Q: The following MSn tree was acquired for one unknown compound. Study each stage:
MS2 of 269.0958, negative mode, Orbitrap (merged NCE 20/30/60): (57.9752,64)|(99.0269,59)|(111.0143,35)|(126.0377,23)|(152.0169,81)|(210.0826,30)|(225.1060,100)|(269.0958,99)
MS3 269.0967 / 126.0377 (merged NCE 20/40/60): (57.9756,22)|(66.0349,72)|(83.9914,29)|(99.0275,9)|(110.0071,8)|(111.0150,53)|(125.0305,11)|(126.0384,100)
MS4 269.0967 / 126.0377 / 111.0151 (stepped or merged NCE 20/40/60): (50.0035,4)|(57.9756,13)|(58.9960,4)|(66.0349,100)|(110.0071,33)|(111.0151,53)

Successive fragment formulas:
C12H17N2O3S-, minus C6H9NO3 gives C6H8NS-, minus CH3 gives C5H5NS-
1. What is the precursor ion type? [M-H]-
2. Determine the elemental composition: C12H18N2O3S
3. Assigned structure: CCCN(CC(=O)O)C(=O)c1ncsc1C(C)C
